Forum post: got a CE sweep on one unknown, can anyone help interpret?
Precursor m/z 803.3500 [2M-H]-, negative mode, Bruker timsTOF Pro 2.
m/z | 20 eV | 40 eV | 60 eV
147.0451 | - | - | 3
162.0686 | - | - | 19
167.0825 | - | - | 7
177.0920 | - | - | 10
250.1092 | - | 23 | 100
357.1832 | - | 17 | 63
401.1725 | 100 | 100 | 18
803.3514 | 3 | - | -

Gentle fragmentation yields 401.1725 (C21H25N2O6-) as the main ion, while stronger fragmentation makes 250.1092 (C13H16NO4-) the main ion.
{"formula": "C21H26N2O6", "name": "2-{2-[3-(3,5-dimethyl-1,2-oxazol-4-yl)propanoyl]-6,7-dimethoxy-1,2,3,4-tetrahydroisoquinolin-1-yl}acetic acid", "smiles": "COc1cc2c(cc1OC)C(CC(=O)O)N(C(=O)CCc1c(C)noc1C)CC2"}
